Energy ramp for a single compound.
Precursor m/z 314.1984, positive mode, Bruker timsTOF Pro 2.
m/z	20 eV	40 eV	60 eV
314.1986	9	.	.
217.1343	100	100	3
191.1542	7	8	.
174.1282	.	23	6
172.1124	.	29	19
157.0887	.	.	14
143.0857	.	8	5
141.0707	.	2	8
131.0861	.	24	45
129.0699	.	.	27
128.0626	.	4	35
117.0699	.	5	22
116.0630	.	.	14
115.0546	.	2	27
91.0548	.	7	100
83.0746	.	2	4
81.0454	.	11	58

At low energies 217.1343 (C13H17N2O+) dominates the spectrum; 91.0548 (C7H7+) does so at high energies.
Q: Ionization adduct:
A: [M+H]+
Q: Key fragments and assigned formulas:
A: 217.1343 C13H17N2O+; 174.1282 C12H16N+; 172.1124 C12H14N+; 157.0887 C11H11N+; 131.0861 C10H11+; 129.0699 C10H9+; 128.0626 C10H8+; 117.0699 C9H9+
Q: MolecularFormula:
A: C17H23N5O
Q: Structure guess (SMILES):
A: CN1CC(CNC(=O)NCc2cc[nH]n2)C(c2ccccc2)C1
